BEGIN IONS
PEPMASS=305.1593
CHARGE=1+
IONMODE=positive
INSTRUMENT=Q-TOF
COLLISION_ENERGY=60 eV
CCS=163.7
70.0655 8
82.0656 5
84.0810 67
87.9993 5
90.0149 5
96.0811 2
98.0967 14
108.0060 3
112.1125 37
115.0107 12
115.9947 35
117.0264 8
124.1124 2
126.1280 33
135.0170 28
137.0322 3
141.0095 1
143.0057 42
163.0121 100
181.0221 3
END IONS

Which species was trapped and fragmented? [M+H]+
Monoisotopic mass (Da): 304.1511
Possible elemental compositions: C9H21N8O2P (-1.6 ppm), C11H24F3N2O2P (-2.4 ppm), C12H24ClF3N2O (-3.0 ppm), C13H19F3N4O (+3.0 ppm); 22 CHNOPSFCl formulas within 10 ppm
Predicted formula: C13H19F3N4O
Structure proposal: CCCN1CCCC1CNC(=O)c1nc[nH]c1C(F)(F)F
